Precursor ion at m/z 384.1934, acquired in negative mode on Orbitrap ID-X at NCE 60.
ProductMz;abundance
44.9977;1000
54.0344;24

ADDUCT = [M+HCOO]-
FORMULA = C20H25N3O2
SMILES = Cn1nc(C2CC2)cc1CNC(=O)C1CCCOC1c1ccccc1
